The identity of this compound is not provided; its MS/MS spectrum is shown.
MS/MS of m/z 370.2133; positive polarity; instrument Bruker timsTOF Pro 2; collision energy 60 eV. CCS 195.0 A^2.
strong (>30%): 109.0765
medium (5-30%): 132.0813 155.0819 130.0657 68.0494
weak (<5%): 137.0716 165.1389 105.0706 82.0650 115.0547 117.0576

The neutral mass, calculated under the [M+H]+ assumption, is 370.2133 - 1.0073 = 369.2060 Da.
Of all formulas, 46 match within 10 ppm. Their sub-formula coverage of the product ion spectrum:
C18H28FN3O4 -1.0 ppm, 99%
C21H27N3O3 +2.1 ppm, 99%
C15H28N7O2P +4.9 ppm, 99%
Equal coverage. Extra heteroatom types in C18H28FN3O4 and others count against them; C21H27N3O3 stands (+2.1 ppm, RDBE 10).
Here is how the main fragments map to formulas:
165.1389 C10H17N2+, loss of C11H11NO3
137.0716 C7H9N2O+, loss of C14H19NO2
132.0813 C9H10N+, loss of C12H18N2O3
130.0657 C9H8N+, loss of C12H20N2O3
109.0765 C6H9N2+, loss of C15H19NO3
Annotated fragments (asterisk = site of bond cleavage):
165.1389 *Cc1c(C)nn(CC(C)C)c1C
137.0716 *C(=O)Cc1c(C)nn(*)c1C
132.0813 *C1Cc2ccccc2CN1*
130.0657 *C1Cc2ccccc2CN1*
Assigned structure c12ccccc1CC(C(=O)O)N(C(=O)Cc1c(C)nn(CC(C)C)c1C)C2; molecular formula C21H27N3O3.
